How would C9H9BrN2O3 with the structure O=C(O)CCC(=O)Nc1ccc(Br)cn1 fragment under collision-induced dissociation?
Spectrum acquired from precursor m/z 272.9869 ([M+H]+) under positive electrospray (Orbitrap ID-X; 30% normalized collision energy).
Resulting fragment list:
55.0178 : 4.0 "C3H3O+", 73.0283 : 4.5 "C3H5O2+", 101.0232 : 31.5 "C4H5O3+", 153.9492 : 2.7, 166.9953 : 2.3,
172.9709 : 100.0 "C5H6BrN2+", 194.9901 : 4.5, 208.9709 : 28.6 "C8H6BrN2+", 226.9814 : 84.4 "C8H8BrN2O+", 254.9761 : 30.5 "C9H8BrN2O2+",
272.9868 : 4.7 "C9H10BrN2O3+"
